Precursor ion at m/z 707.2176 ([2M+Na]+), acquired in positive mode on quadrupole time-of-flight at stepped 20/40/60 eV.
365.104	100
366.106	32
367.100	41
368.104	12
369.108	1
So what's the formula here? C19H19ClN2O2.
